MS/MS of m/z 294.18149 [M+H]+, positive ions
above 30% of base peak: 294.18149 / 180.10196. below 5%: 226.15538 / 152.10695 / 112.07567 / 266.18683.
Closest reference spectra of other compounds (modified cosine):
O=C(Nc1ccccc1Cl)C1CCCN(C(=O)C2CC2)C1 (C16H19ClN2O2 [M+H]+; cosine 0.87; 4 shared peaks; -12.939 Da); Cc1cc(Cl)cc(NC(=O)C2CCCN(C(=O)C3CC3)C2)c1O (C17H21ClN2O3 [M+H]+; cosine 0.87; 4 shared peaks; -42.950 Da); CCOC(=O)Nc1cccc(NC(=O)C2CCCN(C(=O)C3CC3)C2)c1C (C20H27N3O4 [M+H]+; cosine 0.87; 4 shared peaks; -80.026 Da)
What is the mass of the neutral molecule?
293.1739
Which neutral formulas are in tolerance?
C15H23N3O3 (+0.9 ppm), C8H23N9OS (-1.4 ppm), C12H24FN3O4 (-3.0 ppm), C13H28NO4P (-4.7 ppm); 7 CHNOPSFCl formulas within 5 ppm
What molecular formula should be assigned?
C15H23N3O3
Can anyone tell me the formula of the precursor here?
C15H24N3O3+
Which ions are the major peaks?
226.15538 C11H20N3O2+, 180.10196 C10H14NO2+, 152.10695 C9H14NO+
Which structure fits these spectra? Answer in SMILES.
CC1C(=O)NCCN1C(=O)C1CCCN(C(=O)C2CC2)C1
Instrument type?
Orbitrap ID-X
Energy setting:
NCE 15%
